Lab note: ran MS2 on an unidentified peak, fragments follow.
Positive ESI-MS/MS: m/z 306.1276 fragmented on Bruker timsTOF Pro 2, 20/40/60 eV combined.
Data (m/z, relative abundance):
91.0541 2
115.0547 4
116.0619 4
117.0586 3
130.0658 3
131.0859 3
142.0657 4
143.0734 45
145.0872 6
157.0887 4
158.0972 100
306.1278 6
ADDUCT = [M+H]+
NEUTRAL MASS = 305.1198
PRECURSOR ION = C15H20N3O2S+
FRAGMENTS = 158.0972 C11H12N+, 145.0872 C10H11N+, 143.0734 C10H9N+
DIAGNOSTIC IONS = 130.0658 = indolylmethyl (quinolinium)
FORMULA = C15H19N3O2S
RDBE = 8
GROUPS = nitrile; sulfonamide; benzene ring; indole
SMILES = Cc1cccc2c(CCNS(=O)(=O)CCCC#N)c[nH]c12
NAME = 3-cyano-N-[2-(7-methyl-1H-indol-3-yl)ethyl]propane-1-sulfonamide
